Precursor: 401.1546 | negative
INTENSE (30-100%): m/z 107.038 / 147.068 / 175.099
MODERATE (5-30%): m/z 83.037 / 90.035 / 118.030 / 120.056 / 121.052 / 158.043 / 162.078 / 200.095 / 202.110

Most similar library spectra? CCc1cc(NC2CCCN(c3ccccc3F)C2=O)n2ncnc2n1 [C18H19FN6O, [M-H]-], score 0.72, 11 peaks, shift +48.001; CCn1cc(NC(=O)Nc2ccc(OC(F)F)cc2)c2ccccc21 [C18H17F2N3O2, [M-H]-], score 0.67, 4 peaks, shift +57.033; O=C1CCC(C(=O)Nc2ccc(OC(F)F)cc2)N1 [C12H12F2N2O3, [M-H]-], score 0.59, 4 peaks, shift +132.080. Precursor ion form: [M-H]-. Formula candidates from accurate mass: C13H25ClF6N4O (-0.6 ppm), C19H20F2N6O2 (+0.7 ppm), C13H31ClN6O2S2 (-4.9 ppm), C17H28FN4O2PS (-8.9 ppm), C18H34Cl2FO2P (-9.6 ppm); 131 CHNOPSFCl formulas within 10 ppm. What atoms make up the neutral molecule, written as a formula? C19H20F2N6O2. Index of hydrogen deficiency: 12. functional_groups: lactam; benzene ring; pyrimidine. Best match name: 1-[4-(difluoromethoxy)phenyl]-3-({5-ethyl-[1,2,4]triazolo[1,5-a]pyrimidin-7-yl}amino)piperidin-2-one. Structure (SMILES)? CCc1cc(NC2CCCN(c3ccc(OC(F)F)cc3)C2=O)n2ncnc2n1. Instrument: Bruker timsTOF Pro 2. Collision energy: 60 eV. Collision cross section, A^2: 210.1.
